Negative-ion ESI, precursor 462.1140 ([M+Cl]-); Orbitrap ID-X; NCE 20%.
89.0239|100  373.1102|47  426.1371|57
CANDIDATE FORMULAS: C15H29N3O7S2 (-0.2 ppm), C24H18FN5O2 (+0.3 ppm), C26H22ClN3O (-1.3 ppm), C19H21F4N5S (-1.8 ppm); 93 CHNOPSFCl formulas within 5 ppm
FORMULA: C24H18FN5O2
FRAGMENTS: 426.1371 C24H17FN5O2-, 373.1102 C21H14FN4O2-
NEUTRAL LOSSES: ClH (hydrogen chloride) to 426.1371
SMILES: N#CCCn1cc(C(=O)Nc2ccc(F)c(C(N)=O)c2)c(-c2cccc3ccccc23)n1
